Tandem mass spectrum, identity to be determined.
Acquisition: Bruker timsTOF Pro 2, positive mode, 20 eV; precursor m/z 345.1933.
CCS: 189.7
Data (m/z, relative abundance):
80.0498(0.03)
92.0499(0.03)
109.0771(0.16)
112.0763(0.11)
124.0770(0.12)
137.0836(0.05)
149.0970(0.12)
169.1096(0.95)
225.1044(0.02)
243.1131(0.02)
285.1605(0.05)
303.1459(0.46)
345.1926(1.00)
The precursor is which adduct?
[M+H]+
Write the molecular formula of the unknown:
C18H24N4O3
Which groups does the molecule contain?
amide, methoxy, benzene ring, pyrrolidine
Write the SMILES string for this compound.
N1(C(=O)Cc2cccc(OC(C)C)c2)CC(OC)C(c2c[nH]nn2)C1
Which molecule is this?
1-[(3S,4S)-3-methoxy-4-(1H-1,2,3-triazol-4-yl)pyrrolidin-1-yl]-2-[3-(propan-2-yloxy)phenyl]ethan-1-one
